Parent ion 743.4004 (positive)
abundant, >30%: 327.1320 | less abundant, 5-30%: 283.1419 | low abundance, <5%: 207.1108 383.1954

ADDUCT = [2M+Na]+
FORMULA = C20H28N2O4
FRAGMENTS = 327.1320 C16H20N2NaO4+; 283.1419 C15H20N2NaO2+
GROUPS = amide; carbamate; benzene ring
SMILES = c1cc(C)c2c(c1NC(=O)OC(C)(C)C)CCCN2C(=O)C1CCCO1
INSTRUMENT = Bruker timsTOF Pro 2
COLLISION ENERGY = 60 eV
CCS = 282.1
